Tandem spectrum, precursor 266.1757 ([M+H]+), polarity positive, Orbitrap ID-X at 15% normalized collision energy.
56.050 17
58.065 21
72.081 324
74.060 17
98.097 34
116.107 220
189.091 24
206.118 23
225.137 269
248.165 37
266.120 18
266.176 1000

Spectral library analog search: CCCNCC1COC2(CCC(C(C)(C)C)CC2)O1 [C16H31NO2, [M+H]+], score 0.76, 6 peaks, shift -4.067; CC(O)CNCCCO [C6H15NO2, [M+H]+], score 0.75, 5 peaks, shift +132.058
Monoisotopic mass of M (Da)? 265.1678
Which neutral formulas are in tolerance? C8H23N7OS (-0.2 ppm), C12H24FNO4 (-1.9 ppm), C15H23NO3 (+2.4 ppm); 4 CHNOPSFCl formulas within 5 ppm
Which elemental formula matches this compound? C15H23NO3
Major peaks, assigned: 248.165 C15H22NO2+; 225.137 C12H19NO3+; 116.107 C6H14NO+; 98.097 C6H12N+; 72.081 C4H10N+
What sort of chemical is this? Benzenoids > Phenol ethers
Putative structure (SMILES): C(C=C)Oc1ccccc1OCC(O)CNC(C)C
So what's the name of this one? oxprenolol
